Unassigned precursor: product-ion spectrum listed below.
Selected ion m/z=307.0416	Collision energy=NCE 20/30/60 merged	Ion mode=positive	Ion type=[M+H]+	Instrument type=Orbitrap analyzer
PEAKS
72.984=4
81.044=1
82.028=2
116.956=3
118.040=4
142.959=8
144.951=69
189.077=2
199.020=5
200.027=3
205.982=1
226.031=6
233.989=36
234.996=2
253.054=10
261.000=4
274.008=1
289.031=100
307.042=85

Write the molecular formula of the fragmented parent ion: C13H12ClN4OS+. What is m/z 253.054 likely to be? C13H9N4S+. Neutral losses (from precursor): H2O (water) to 289.031. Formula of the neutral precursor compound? C13H11ClN4OS. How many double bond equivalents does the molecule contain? 10. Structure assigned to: 5-CHLORO-N-{2-ETHYL-[1,2,4]TRIAZOLO[1,5-A]PYRIDIN-8-YL}THIOPHENE-2-CARBOXAMIDE. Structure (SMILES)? CCc1nc2c(NC(=O)c3ccc(Cl)s3)cccn2n1.
